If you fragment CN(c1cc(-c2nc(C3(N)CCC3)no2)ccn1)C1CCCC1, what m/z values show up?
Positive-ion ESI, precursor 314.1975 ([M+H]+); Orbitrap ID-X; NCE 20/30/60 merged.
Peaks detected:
42.034 (12), 69.070 (7), 70.065 (48), 80.049 (32), 107.060 (10), 108.068 (27), 125.071 (5), 134.071 (4), 135.055 (25), 140.058 (5), 177.077 (100), 229.109 (5), 245.140 (87), 246.135 (3), 297.171 (3), 314.198 (10)
